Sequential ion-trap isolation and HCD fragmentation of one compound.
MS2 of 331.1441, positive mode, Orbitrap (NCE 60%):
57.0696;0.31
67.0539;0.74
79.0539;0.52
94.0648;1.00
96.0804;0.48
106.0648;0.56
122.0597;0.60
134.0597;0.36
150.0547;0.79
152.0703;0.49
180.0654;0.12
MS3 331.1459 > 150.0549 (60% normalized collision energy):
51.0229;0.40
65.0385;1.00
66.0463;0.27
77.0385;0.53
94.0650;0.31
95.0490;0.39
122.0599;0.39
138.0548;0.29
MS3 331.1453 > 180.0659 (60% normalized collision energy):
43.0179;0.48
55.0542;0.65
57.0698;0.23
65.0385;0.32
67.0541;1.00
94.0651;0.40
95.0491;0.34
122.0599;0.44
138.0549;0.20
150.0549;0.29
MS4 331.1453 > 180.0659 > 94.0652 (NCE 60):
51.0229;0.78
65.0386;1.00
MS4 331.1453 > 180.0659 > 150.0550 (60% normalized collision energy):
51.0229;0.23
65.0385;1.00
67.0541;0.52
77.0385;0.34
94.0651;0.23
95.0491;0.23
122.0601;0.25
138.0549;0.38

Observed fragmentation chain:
C18H20FN2O3+ -(C10H12FNO)-> C8H8NO2+
C18H20FN2O3+ -(C9H10FN)-> C9H10NO3+ -(C3H2O3)-> C6H8N+
C18H20FN2O3+ -(C9H10FN)-> C9H10NO3+ -(CH2O)-> C8H8NO2+
{"adduct": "[M+H]+", "formula": "C18H19FN2O3", "smiles": "C1CCN(C(=O)c2coc(C3CCOCC3)n2)c2cc(F)ccc21"}
